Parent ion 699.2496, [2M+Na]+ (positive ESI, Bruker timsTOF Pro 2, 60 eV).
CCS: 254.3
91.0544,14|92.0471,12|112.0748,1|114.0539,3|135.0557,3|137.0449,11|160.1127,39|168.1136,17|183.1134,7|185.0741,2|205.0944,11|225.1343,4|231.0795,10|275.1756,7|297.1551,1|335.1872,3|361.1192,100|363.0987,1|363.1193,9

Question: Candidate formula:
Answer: C16H22N2O4S
Question: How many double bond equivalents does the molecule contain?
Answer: 7
Question: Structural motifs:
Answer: amide, sulfonamide, benzene ring, morpholine, pyrrolidine
Question: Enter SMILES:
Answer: O=C(C1CCCN1S(=O)(=O)Cc1ccccc1)N1CCOCC1
